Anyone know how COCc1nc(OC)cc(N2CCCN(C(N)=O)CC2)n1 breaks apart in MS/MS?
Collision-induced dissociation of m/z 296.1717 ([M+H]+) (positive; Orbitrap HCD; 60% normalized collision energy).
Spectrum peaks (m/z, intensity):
[45.0333, 0.160] C2H5O+, [56.0128, 0.240] C2H2NO+, [56.0493, 1.000] C3H6N+, [58.0649, 0.297] C3H8N+, [68.0492, 0.274] C4H6N+, [86.0597, 0.204] C4H8NO+, [107.0598, 0.203] C6H7N2+, [123.0551, 0.298] C6H7N2O+, [137.0707, 0.157] C7H9N2O+, [150.0657, 0.163] C7H8N3O+, [164.0817, 0.488] C8H10N3O+, [178.0973, 0.434] C9H12N3O+, [182.0921, 0.508] C8H12N3O2+, [196.1078, 0.320] C9H14N3O2+, [210.1237, 0.282] C10H16N3O2+
